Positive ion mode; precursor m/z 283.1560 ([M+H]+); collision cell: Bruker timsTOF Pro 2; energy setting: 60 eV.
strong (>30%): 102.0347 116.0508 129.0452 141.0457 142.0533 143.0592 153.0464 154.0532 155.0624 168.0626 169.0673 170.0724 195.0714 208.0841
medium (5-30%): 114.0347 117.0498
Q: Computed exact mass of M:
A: 282.1481
Q: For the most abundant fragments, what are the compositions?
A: 169.0673 C12H9O+; 154.0532 C10H6N2+; 143.0592 C9H7N2+; 142.0533 C9H6N2+; 102.0347 C7H4N+
Q: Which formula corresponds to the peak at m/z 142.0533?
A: C9H6N2+
Q: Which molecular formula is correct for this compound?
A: C16H18N4O
Q: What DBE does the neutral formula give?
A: 10
Q: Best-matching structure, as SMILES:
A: COC1CCN(c2cccc(-n3cccn3)c2C#N)CC1
